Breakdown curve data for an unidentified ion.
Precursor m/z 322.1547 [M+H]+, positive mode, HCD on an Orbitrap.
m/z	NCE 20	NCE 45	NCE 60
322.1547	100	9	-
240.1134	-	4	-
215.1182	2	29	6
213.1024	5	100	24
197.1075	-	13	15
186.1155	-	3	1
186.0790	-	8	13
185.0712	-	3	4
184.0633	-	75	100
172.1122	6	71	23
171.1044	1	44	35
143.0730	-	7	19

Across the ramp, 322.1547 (C19H20N3O2+) is the base peak at the low end and 184.0633 (C11H8N2O+) at the high end.
Q: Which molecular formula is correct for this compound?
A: C19H19N3O2
Q: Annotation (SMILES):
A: c1ccc2nc(CCC)cc(C(=O)NN=Cc3ccc(C)o3)c2c1
